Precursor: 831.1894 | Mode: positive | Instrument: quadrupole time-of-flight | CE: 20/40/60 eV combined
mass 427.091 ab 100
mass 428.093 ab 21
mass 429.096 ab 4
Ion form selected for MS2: [2M+Na]+
Elemental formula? C18H12F4N6O
How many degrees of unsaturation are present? 14
